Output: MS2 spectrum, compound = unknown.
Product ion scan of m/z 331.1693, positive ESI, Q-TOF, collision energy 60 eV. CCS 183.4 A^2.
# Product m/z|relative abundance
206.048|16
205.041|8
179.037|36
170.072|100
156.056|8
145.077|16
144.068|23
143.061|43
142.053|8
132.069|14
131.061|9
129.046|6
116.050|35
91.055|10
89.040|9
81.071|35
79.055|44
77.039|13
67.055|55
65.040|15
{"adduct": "[M+H]+", "fragments": "206.048 C10H9ClN3+; 170.072 C10H8N3+; 145.077 C9H9N2+; 143.061 C9H7N2+; 81.071 C6H9+; 79.055 C6H7+; 67.055 C5H7+; 65.040 C5H5+", "formula": "C18H23ClN4", "smiles": "Cc1ccc(CNC(C)C2CC2C2CC2)c(-n2cc(Cl)cn2)n1"}
